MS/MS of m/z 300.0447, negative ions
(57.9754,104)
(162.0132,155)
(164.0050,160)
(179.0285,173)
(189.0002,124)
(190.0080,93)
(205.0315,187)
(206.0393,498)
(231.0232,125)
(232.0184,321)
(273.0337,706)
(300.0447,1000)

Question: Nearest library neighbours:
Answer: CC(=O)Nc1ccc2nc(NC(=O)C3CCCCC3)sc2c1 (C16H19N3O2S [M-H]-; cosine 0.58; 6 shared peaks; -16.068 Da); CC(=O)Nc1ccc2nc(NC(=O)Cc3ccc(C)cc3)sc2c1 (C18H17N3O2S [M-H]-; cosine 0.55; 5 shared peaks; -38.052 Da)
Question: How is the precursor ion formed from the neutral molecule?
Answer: [M-H]-
Question: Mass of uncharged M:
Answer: 301.0521
Question: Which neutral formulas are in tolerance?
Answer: C12H13F2N3S2 (+0.3 ppm), C14H11N3O3S (-0.5 ppm), C11H15ClF3NOS (+1.6 ppm), C7H14ClFN5O3P (+4.3 ppm); 27 CHNOPSFCl formulas within 5 ppm
Question: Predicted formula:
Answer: C14H11N3O3S
Question: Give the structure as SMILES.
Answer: CC(=O)Nc1ccc2nc(NC(=O)c3ccco3)sc2c1
Question: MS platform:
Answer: Orbitrap ID-X, MSn scans merged into one pseudo-MS2
Question: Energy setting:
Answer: stepped or merged NCE 20/40/45/60
